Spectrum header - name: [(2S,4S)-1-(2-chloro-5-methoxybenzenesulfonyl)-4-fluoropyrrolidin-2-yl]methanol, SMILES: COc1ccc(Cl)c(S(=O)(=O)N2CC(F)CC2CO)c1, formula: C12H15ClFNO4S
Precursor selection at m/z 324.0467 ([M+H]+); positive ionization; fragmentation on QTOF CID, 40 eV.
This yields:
- major [above 30% of base peak]: 141.0109, 125.9875, 111.0008, 77.0396
- moderate [5-30%]: 113.0162, 88.0568 [C4H7FN+], 159.0214, 102.0724 [C5H9FN+]
CCS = 161.3
